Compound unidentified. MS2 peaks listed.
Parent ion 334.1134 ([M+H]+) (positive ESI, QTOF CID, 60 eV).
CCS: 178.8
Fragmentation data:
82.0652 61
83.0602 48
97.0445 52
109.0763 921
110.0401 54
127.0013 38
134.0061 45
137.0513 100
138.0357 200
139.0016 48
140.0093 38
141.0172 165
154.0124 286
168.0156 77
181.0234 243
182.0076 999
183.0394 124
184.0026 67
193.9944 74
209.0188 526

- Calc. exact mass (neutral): 333.1060
- Elemental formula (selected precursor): C15H17FN5OS+
- What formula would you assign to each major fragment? 209.0188 C9H6FN2OS+, 183.0394 C8H8FN2S+, 181.0234 C8H6FN2S+, 154.0124 C7H5FNS+, 109.0763 C6H9N2+
- Any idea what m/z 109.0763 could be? C6H9N2+
- Identify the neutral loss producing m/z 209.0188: C6H11N3
- Which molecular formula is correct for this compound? C15H16FN5OS
- double_bond_equivalents: 10
- What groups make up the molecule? urea; benzene ring; pyrazole; thiazole; aryl fluoride
- Which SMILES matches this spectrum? c1(C)cc2sc(NC(=O)NCCc3ccn(C)n3)nc2cc1F
